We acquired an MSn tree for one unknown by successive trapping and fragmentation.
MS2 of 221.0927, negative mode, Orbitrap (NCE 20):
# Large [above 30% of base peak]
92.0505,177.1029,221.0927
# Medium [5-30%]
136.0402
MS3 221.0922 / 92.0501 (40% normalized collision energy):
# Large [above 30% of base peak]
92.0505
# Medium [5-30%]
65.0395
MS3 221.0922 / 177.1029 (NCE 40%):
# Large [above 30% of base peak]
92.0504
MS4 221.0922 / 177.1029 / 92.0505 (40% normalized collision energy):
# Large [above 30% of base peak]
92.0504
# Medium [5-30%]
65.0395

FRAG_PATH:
C11H13N2O3-, minus C5H7NO3 gives C6H6N-
C11H13N2O3-, minus CO2 gives C10H13N2O-, minus C4H7NO gives C6H6N-
Precursor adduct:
[M-H]-
Write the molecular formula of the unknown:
C11H14N2O3
Canonical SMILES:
CC(C)NC(=O)Nc1ccc(C(=O)O)cc1
